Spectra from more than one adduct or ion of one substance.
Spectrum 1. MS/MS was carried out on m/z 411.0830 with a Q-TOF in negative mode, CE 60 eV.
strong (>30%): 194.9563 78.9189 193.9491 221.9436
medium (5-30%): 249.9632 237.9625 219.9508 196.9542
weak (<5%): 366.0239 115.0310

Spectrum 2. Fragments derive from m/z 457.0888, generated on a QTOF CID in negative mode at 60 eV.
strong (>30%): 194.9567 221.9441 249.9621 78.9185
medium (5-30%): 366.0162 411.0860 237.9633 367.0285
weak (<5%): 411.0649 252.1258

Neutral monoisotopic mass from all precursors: 412.0903 from 411.0830 as [M-H]-, 412.0906 from 457.0888 as [M+HCOO]-.
Q: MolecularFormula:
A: C20H21BrN4O
Q: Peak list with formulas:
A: from the [M-H]- precursor, 249.9632 C9H5BrN3O-; 221.9436 C8H3BrN2O-; 194.9563 C7H4BrN2-; 193.9491 C7H3BrN2-; 78.9189 Br-
Q: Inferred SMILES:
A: CN(C)C1(CNC(=O)c2c[nH]c3ncc(Br)cc23)Cc2ccccc2C1
